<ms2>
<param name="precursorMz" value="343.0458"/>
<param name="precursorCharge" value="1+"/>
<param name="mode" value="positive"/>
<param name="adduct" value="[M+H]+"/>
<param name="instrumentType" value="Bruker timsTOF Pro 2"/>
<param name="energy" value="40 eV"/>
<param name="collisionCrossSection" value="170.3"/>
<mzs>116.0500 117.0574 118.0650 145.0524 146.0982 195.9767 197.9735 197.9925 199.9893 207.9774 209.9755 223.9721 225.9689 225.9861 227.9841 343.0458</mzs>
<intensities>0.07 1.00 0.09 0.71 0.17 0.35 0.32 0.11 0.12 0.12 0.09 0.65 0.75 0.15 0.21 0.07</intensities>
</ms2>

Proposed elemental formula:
C14H16BrFN2O2
Suggested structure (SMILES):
O=C(c1cc(Br)cnc1C1CC1)N1CCC(F)(CO)C1
Name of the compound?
[1-(5-bromo-2-cyclopropylpyridine-3-carbonyl)-3-fluoropyrrolidin-3-yl]methanol
